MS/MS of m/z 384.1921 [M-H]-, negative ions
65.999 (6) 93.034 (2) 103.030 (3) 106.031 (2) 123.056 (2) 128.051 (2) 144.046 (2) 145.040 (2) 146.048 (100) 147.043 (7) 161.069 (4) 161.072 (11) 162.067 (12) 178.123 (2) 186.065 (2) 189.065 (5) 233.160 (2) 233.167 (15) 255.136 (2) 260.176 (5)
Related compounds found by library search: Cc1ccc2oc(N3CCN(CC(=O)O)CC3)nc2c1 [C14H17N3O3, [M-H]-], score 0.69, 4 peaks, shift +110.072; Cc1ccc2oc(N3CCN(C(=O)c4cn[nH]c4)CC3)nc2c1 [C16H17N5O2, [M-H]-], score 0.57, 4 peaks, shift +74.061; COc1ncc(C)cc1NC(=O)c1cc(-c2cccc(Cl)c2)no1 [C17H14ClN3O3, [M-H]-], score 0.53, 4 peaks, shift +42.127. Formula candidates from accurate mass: C14H24FN9O3 (+2.0 ppm), C21H27N3O4 (-2.0 ppm), C18H34ClF2NOS (-6.2 ppm); 60 CHNOPSFCl formulas within 10 ppm. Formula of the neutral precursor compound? C21H27N3O4. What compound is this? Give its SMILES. Cc1ccc(-c2nn(C)cc2C(=O)N2CCC3CC(CC(=O)O)CCC3C2)o1. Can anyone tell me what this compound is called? 2-{2-[1-methyl-3-(5-methylfuran-2-yl)-1H-pyrazole-4-carbonyl]-decahydroisoquinolin-6-yl}acetic acid. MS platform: Bruker timsTOF Pro 2. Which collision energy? 60 eV. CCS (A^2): 196.8.
